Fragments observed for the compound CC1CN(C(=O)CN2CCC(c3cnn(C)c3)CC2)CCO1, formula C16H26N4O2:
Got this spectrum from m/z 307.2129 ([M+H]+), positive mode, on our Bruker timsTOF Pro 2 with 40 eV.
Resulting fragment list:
strong (>30%): 135.0922 [C8H11N2+] 178.1347 [C10H16N3+]
medium (5-30%): 70.0651 [C4H8N+] 107.0608 [C6H7N2+]
weak (<5%): 95.0608 [C5H7N2+] 176.0819 [C9H10N3O+] 177.0863
Ion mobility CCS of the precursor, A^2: 182.1
